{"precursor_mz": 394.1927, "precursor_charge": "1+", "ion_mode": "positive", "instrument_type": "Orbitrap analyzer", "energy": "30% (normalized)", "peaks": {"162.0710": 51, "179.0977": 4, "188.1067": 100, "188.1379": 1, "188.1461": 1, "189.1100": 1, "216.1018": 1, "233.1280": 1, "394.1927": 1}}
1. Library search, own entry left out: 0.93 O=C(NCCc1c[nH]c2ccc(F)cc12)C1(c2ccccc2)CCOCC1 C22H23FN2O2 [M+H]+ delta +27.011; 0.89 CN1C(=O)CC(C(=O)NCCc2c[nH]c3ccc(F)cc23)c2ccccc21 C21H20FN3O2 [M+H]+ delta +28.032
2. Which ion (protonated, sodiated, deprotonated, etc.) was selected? [M+H]+
3. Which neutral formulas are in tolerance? C23H24FN3O2 (+0.4 ppm), C18H25ClFN7 (+2.6 ppm), C22H29ClFNO2 (-4.2 ppm); 43 CHNOPSFCl formulas within 5 ppm
4. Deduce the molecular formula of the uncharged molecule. C23H24FN3O2
5. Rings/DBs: 13
6. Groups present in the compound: amide, methoxy, benzene ring, indole, aryl fluoride
7. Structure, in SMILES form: Fc1ccc2[nH]cc(CCNC(=O)Cc3cn(CCOC)c4ccccc34)c2c1
